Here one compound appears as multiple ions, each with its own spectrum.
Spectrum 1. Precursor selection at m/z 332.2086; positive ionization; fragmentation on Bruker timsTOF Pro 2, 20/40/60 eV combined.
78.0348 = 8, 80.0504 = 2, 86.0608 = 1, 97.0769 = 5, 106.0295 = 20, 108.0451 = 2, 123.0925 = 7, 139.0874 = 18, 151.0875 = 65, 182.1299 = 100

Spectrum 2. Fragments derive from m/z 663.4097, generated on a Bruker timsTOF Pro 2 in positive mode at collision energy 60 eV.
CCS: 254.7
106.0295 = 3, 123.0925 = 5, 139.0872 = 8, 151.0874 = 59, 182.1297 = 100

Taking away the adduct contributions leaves 331.2013 from 332.2086 as [M+H]+, 331.2012 from 663.4097 as [2M+H]+.
1. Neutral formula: C17H25N5O2
2. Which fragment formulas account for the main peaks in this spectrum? from the [M+H]+ precursor, 182.1299 C9H16N3O+; 151.0875 C8H11N2O+; 139.0874 C7H11N2O+; 106.0295 C6H4NO+; 78.0348 C5H4N+
3. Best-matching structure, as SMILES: O=C(c1ccc(CN2CCOCC2c2c(C)n[nH]c2C)[nH]1)N(C)C
